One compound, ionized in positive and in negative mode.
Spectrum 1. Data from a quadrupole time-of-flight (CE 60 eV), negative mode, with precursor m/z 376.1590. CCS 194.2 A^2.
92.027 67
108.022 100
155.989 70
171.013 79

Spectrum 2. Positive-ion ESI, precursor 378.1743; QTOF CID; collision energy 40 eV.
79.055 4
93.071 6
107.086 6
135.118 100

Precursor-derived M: 377.1663 from 376.1590 as [M-H]-; 377.1670 from 378.1743 as [M+H]+.
formula	C20H27NO4S
fragments	from the [M+H]+ precursor, 135.118 C10H15+, 107.086 C8H11+, 93.071 C7H9+, 79.055 C6H7+
smiles	CC(Oc1ccc(S(C)(=O)=O)cc1)C(=O)NC12CC3CC(CC(C3)C1)C2
